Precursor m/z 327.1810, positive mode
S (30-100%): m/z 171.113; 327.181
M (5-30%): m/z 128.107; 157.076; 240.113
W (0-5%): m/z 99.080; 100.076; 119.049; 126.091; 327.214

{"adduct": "[M+H]+", "neutral_mass": "326.1743", "formula": "C18H22N4O2", "fragments": "240.113 C14H14N3O+, 157.076 C10H9N2+, 128.107 C7H14NO+, 100.076 C5H10NO+", "neutral_losses": "C4H9NO (morpholine) to 240.113", "smiles": "Cc1ccc(-c2nc(C#N)c(NCCCN3CCOCC3)o2)cc1", "instrument": "Orbitrap ID-X", "collision_energy": "NCE 20%"}
